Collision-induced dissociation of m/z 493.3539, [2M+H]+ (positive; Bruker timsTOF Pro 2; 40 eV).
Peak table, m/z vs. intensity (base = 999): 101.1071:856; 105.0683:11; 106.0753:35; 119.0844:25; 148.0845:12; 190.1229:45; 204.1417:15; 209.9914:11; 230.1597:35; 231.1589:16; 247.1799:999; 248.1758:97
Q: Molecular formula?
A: C15H22N2O
Q: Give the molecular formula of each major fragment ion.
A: 247.1799 C15H23N2O+, 190.1229 C12H16NO+, 101.1071 C5H13N2+
Q: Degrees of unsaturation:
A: 6
Q: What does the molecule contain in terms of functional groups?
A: amide; secondary amine; benzene ring; piperazine
Q: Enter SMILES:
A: Cc1cccc(CCC(=O)N2CCNC(C)C2)c1
